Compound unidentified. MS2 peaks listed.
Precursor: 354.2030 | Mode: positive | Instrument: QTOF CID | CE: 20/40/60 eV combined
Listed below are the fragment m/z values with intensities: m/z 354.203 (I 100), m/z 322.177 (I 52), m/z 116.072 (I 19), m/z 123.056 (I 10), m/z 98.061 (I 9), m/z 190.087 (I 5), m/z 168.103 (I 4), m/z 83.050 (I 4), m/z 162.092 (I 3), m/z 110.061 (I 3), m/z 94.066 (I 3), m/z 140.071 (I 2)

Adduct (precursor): [M+Na]+. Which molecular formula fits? C20H29NO3. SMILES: CCCC1c2ccccc2CCN1C(=O)CCOC1CCOCC1.
